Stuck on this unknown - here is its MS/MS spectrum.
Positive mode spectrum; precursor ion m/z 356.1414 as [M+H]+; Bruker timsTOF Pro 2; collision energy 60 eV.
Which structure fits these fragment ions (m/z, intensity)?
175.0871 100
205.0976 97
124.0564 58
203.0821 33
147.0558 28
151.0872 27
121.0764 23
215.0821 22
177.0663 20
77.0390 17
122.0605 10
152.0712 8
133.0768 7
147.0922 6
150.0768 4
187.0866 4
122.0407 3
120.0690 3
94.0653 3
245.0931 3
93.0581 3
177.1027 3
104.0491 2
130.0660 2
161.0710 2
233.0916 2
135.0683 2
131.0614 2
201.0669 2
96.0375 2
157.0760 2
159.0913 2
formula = C19H18FN3O3
smiles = O=C(Nc1cnc2c(c1)COCC2)C1CC(=O)N(c2ccccc2F)C1
